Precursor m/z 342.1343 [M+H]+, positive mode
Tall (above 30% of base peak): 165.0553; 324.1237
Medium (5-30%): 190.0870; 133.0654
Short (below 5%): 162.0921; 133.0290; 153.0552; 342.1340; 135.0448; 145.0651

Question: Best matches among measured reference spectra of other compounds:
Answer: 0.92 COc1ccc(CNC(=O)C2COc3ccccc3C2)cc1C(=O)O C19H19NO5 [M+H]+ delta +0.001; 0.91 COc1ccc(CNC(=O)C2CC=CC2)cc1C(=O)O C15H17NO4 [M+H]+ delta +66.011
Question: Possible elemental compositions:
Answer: C12H19N7O3S (0.0 ppm), C19H19NO5 (+2.1 ppm), C10H18F3N7OS (+7.2 ppm); 59 CHNOPSFCl formulas within 10 ppm
Question: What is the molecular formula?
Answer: C19H19NO5
Question: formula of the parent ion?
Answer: C19H20NO5+
Question: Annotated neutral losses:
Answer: H2O (water) to 324.1237
Question: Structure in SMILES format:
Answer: COc1ccc(CNC(=O)C2CCOc3ccccc32)cc1C(=O)O
Question: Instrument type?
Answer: Bruker timsTOF Pro 2
Question: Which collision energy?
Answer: 20 eV
Question: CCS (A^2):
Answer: 180.9
